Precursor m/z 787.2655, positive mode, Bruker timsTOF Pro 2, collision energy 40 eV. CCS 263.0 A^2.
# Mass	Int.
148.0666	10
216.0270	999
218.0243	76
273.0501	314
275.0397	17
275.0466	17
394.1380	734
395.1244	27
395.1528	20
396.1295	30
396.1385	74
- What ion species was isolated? [2M+H]+
- Determine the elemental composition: C17H23N5O2S2
- Formula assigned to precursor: C34H47N10O4S4+
- Suggested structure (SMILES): Cc1cccc(C)c1NC(=O)CNC(=O)CSc1nnc(NC(C)C)s1
- Putative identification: N-{[(2,6-dimethylphenyl)carbamoyl]methyl}-2-({5-[(propan-2-yl)amino]-1,3,4-thiadiazol-2-yl}sulfanyl)acetamide
